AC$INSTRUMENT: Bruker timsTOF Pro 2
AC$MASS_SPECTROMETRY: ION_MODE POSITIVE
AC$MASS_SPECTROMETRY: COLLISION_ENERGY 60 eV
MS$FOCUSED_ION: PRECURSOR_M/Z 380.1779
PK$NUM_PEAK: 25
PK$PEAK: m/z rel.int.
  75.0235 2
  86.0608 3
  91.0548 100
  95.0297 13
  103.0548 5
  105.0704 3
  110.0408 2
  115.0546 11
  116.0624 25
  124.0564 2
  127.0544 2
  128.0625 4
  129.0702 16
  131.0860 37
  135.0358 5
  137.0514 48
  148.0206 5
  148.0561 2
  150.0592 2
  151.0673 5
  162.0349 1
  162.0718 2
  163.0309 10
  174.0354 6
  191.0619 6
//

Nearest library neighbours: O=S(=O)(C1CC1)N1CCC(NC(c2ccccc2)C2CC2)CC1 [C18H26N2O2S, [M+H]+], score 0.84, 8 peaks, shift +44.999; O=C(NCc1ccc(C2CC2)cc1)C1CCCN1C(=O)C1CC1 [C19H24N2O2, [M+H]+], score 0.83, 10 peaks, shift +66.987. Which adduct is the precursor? [M+H]+. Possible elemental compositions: C12H23F2N9OS (-2.1 ppm), C22H22FN3O2 (+2.7 ppm), C9H27ClFN9O2S (+6.7 ppm), C14H29F4N3S2 (-8.6 ppm), C14H29ClF3N3OS (+9.0 ppm); 77 CHNOPSFCl formulas within 10 ppm. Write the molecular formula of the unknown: C22H22FN3O2. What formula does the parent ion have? C22H23FN3O2+. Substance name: 1-(2-benzylazetidin-1-yl)-4-[3-(4-fluorophenyl)-1,2,4-oxadiazol-5-yl]butan-1-one. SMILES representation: O=C(CCCc1nc(-c2ccc(F)cc2)no1)N1CCC1Cc1ccccc1.
